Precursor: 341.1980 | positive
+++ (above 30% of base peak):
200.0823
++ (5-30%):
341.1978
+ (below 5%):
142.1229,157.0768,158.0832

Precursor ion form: [M+H]+. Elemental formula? C19H24N4O2. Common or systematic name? 9-hydroxy-N-{[3-(1H-imidazol-1-yl)phenyl]methyl}-3-azabicyclo[3.3.1]nonane-3-carboxamide. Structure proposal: N(Cc1cccc(-n2ccnc2)c1)C(=O)N1CC2CCCC(C1)C2O. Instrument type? Bruker timsTOF Pro 2. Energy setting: 40 eV. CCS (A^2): 188.7.
